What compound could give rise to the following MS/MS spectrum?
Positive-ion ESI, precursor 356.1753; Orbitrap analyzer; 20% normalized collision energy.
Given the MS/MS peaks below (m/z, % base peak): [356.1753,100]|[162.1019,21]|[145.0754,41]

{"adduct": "[M+H]+", "formula": "C23H21N3O", "smiles": "O=C(NCCc1nc2ccccc2[nH]1)C(c1ccccc1)c1ccccc1"}
